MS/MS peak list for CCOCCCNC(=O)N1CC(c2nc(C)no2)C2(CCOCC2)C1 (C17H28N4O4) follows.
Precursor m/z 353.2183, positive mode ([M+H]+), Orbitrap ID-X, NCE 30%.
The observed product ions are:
- Tall [>30%]: 307.1761 224.1390
- Medium [5-30%]: 250.1181 126.0909 102.0546
- Short [<5%]: 193.0968 353.2181 130.0859 251.1385
